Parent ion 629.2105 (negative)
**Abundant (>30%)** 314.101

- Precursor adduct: [2M-H]-
- Neutral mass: 315.1082
- Predicted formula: C15H16F3NO3
- Precursor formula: C30H31F6N2O6-
- Key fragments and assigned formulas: 314.101 C15H15F3NO3-
- Which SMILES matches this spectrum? O=C(O)C1CCCN(C(=O)Cc2ccc(C(F)(F)F)cc2)C1
- Instrument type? Bruker timsTOF Pro 2
- Energy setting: 20 eV
- Collision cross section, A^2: 239.8
